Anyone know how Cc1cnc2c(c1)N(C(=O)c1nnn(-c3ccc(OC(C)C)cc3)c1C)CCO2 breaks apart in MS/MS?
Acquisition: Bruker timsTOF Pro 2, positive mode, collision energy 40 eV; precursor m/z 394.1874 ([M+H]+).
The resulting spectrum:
216.103 = 37 / 176.108 = 85 / 174.056 = 999 / 151.088 = 82 / 146.061 = 298 / 134.061 = 121 / 118.066 = 43
Ion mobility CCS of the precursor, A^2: 208.1
